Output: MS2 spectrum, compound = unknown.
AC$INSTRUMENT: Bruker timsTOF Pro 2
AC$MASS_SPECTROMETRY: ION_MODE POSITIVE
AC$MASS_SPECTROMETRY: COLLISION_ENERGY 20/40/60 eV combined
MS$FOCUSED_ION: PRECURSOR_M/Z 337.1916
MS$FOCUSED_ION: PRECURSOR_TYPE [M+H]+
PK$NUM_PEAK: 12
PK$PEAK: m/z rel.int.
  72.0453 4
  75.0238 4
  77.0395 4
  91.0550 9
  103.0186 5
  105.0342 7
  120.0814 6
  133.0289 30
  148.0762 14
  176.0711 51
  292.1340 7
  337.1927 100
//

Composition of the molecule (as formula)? C21H24N2O2. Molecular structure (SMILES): CN(C)C(=O)c1cccc(C(=O)N2CCC(c3ccccc3)CC2)c1.
